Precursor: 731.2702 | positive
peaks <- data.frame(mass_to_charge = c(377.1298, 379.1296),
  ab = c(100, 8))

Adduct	[2M+Na]+
Formula	C20H22N2O2S
Precursor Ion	C40H44N4NaO4S2+
Instrument	Bruker timsTOF Pro 2
Collision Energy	20/40/60 eV combined
Ccs	283.9
